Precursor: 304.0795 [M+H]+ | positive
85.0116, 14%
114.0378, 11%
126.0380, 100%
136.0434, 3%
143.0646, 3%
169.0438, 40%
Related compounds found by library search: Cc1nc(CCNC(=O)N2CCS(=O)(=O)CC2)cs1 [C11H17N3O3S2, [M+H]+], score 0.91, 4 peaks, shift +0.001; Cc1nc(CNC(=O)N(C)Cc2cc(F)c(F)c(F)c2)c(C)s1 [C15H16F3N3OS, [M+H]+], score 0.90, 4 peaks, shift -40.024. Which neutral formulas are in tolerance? C13H12F3NO4 (+1.3 ppm), C11H17N3O3S2 (+3.6 ppm), C15H13NO6 (-6.8 ppm), C12H18NO4PS (+9.3 ppm); 50 CHNOPSFCl formulas within 10 ppm. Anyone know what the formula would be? C11H17N3O3S2. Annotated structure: Cc1nc(CCNC(=O)NC2CCS(=O)(=O)C2)cs1. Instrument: Bruker timsTOF Pro 2. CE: 40 eV. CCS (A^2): 168.9.
